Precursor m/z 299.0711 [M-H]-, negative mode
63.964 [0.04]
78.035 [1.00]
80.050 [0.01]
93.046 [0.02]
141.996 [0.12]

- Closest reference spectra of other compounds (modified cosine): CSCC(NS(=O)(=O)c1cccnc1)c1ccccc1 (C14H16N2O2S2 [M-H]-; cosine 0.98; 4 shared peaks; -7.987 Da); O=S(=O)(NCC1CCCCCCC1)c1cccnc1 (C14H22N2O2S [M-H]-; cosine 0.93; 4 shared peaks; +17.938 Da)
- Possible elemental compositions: C10H10F2N6O3 (+0.4 ppm), C12H16N2O5S (+1.3 ppm), C7H17ClN6O3S (+4.1 ppm), C9H14F6O4 (-4.2 ppm), C11H19Cl2FN2O2 (-7.9 ppm); 60 CHNOPSFCl formulas within 10 ppm
- What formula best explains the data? C12H16N2O5S
- Note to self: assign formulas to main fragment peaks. 141.996 C5H4NO2S-; 78.035 C5H4N-; 63.964 O2S-
- Which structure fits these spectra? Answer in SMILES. COCC1(C(=O)O)CCCN1S(=O)(=O)c1cccnc1
- Instrument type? Bruker timsTOF Pro 2
- CE: 60 eV
- Collision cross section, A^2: 161.0
